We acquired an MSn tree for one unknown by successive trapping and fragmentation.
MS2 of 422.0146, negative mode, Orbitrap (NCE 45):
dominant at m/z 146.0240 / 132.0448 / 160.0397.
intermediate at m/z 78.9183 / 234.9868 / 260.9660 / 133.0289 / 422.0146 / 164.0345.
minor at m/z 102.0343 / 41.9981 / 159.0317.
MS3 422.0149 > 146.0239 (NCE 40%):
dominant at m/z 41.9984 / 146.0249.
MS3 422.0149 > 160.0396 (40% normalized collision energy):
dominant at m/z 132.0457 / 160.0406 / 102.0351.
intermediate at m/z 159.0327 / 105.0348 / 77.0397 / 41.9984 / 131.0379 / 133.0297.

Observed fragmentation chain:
C20H13BrN3O3- -(C12H9BrN2O)-> C8H4NO2-
C20H13BrN3O3- -(C11H7BrN2O)-> C9H6NO2-
{"adduct": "[M-H]-", "formula": "C20H14BrN3O3", "smiles": "Cc1cc(NC(=O)CN2C(=O)c3ccccc3C2=O)c2cc(Br)ccc2n1"}
